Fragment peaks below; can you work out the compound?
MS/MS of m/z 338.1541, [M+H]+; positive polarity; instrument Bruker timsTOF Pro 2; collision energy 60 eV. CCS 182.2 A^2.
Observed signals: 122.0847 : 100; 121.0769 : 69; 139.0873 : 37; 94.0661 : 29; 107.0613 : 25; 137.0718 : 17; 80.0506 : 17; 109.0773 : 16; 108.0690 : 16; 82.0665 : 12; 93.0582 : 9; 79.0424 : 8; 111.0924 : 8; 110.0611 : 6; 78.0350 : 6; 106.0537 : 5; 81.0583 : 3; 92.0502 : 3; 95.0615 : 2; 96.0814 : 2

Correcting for [M+H]+, the parent compound comes out at 338.1541 - 1.0073 = 337.1468 Da.
Of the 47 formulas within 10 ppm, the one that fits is C16H23N3O3S (+2.4 ppm, RDBE 7).
Which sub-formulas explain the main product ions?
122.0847 C7H10N2+, loss of C9H14NO3S
121.0769 C7H9N2+, loss of C9H15NO3S
107.0613 C6H7N2+, loss of C10H17NO3S
94.0661 C6H8N+, loss of C10H16N2O3S
80.0506 C5H6N+, loss of C11H18N2O3S
Which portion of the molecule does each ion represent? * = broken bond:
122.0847 *c1ccc(N(C)C)nc1
121.0769 *c1ccc(N(C)C)nc1
80.0506 *c1ccc(*)nc1
Taken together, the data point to CN(C)c1ccc(S(=O)(=O)N2CC3(CCC3)C3COCC32)cn1 (C16H23N3O3S).
